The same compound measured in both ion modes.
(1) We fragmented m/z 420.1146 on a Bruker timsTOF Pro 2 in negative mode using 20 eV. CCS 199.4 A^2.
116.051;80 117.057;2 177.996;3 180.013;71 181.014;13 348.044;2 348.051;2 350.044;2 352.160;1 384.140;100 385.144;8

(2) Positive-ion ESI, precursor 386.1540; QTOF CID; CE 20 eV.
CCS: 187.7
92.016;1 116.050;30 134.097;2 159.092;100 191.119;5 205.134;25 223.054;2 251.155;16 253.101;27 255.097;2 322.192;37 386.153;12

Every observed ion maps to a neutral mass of 385.1452 from 420.1146 as [M+Cl]-; 385.1467 from 386.1540 as [M+H]+.
1. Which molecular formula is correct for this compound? C20H23N3O3S
2. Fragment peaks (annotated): from the [M+Cl]- precursor, 384.140 C20H22N3O3S-, 180.013 C8H6NO2S-, 177.996 C8H4NO2S-, 116.051 C8H6N-
3. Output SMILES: Cc1cc(C)c(NC(=O)CN(C)S(=O)(=O)Cc2ccc(C#N)cc2)c(C)c1
